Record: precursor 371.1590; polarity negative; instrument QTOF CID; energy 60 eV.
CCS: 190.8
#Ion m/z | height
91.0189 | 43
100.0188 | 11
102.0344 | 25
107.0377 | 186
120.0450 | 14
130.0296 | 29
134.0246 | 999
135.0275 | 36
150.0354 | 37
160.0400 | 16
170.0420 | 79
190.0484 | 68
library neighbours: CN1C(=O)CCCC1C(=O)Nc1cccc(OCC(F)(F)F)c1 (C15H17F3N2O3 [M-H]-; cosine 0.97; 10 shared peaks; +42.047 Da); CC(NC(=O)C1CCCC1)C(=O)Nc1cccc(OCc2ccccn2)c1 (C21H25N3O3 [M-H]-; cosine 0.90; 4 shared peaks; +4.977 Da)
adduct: [M-H]-
formula: C18H23F3N2O3
smiles: c1c(NC(=O)C2COCCN2C2CCCC2)cccc1OCC(F)(F)F
